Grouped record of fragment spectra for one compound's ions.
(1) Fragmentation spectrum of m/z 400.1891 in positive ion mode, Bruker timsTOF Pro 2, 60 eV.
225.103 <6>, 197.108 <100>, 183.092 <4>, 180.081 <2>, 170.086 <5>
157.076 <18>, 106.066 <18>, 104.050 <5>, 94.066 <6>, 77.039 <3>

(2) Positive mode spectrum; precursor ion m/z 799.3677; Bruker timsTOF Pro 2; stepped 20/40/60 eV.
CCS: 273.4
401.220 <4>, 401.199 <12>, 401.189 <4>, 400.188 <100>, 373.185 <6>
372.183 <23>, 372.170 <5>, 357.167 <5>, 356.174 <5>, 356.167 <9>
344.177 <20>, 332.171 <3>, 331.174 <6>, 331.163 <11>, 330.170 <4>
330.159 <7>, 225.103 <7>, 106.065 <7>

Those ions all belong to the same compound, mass 399.1818 from 400.1891 as [M+H]+; 399.1802 from 799.3677 as [2M+H]+.
Q: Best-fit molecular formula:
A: C22H21N7O
Q: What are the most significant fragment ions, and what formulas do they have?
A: from the [M+H]+ precursor, 225.103 C14H13N2O+, 197.108 C13H13N2+, 157.076 C10H9N2+, 106.066 C7H8N+, 94.066 C6H8N+
Q: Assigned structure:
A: O=C(Nc1ccc(Cc2nnn[nH]2)cc1)C1CCn2c(cnc2-c2ccccc2)C1
